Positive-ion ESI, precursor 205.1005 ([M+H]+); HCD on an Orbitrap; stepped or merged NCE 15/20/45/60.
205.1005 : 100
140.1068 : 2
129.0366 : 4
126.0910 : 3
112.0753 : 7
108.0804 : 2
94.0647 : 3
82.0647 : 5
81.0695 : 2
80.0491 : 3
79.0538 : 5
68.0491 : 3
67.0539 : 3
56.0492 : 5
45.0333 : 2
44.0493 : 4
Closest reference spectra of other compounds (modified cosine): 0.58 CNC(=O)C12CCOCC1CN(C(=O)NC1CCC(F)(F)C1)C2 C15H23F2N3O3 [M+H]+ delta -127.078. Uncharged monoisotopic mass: 204.0932. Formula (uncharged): C8H16N2O2S. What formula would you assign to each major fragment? 129.0366 C6H9OS+, 126.0910 C7H12NO+, 112.0753 C6H10NO+, 82.0647 C5H8N+, 79.0538 C6H7+, 67.0539 C5H7+, 56.0492 C3H6N+, 44.0493 C2H6N+. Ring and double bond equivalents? 2. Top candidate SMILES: N=S1(=O)CCC2(CC1)CNCCO2.
